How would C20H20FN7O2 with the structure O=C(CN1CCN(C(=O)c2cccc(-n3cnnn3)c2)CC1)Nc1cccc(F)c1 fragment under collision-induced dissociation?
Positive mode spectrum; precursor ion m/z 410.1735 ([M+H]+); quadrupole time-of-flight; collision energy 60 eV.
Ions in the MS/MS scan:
# strong (>30%)
90.0340 [C6H4N+],117.0452 [C7H5N2+],145.0409
# weak (<5%)
99.0921 [C5H11N2+]
